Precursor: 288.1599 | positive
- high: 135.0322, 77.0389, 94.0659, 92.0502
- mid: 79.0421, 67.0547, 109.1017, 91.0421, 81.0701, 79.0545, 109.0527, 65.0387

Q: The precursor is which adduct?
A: [M+H]+
Q: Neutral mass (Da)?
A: 287.1521
Q: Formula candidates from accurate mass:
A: C17H21NO3 (+1.7 ppm), C7H19F2N7O3 (+3.1 ppm), C7H22FN7O2S (-4.7 ppm), C11H23F2NO5 (-6.3 ppm); 15 CHNOPSFCl formulas within 10 ppm
Q: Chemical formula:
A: C17H21NO3
Q: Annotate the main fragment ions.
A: 135.0322 C7H5NO2+; 109.1017 C8H13+; 94.0659 C6H8N+; 92.0502 C6H6N+; 91.0421 C6H5N+; 79.0421 C5H5N+; 77.0389 C6H5+; 67.0547 C5H7+
Q: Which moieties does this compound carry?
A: imide; methoxy; benzene ring
Q: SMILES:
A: c1cccc(N2C(=O)C3CCC(C)(C2=O)C3(C)C)c1OC
Q: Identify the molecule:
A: 3-(2-methoxyphenyl)-1,8,8-trimethyl-3-azabicyclo[3.2.1]octane-2,4-dione
Q: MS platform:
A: Bruker timsTOF Pro 2
Q: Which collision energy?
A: 60 eV
Q: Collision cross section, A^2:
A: 161.0
